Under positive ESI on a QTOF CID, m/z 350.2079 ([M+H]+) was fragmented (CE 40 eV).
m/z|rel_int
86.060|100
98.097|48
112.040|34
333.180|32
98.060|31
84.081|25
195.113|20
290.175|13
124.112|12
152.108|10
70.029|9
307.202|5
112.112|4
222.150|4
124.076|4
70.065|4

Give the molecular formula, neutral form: C18H27N3O4
Which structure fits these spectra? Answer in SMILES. CCOc1ccccc1OC1CCN(CCCC(=O)NC(N)=O)CC1
